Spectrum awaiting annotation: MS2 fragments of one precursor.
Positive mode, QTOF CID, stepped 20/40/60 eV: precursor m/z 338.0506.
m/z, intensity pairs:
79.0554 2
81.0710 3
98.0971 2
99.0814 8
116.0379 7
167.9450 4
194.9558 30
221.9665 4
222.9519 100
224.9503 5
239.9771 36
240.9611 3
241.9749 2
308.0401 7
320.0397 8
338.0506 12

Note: [M+H]+ assumed; M = 338.0506 - 1.0073 = 337.0433 Da.
The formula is C14H16BrN3O2 (+2.2 ppm, RDBE 8).
Observed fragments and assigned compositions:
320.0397 C14H15BrN3O+, loss of water (H2O)
308.0401 C13H15BrN3O+, loss of formaldehyde (CH2O)
239.9771 C8H7BrN3O+, loss of C6H10O
222.9519 C8H4BrN2O+, loss of C6H13NO
221.9665 C8H5BrN3+, loss of C6H12O2
194.9558 C7H4BrN2+, loss of C7H13NO2
116.0379 C7H4N2+, loss of C7H13BrNO2
99.0814 C6H11O+, loss of C8H6BrN3O
Proposed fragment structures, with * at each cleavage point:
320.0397 *CCC1(CNC(=O)c2cc(Br)cc3[nH]cnc23)CC1
308.0401 *CC1(CNC(=O)c2cc(Br)cc3[nH]cnc23)CC1
239.9771 *NC(=O)c1cc(Br)cc2[nH]cnc12
222.9519 *C(=O)c1cc(Br)cc2[nH]cnc12
The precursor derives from 6-bromo-N-{[1-(2-hydroxyethyl)cyclopropyl]methyl}-1H-1,3-benzodiazole-4-carboxamide (C14H16BrN3O2), SMILES O=C(NCC1(CCO)CC1)c1cc(Br)cc2[nH]cnc12.
Isomers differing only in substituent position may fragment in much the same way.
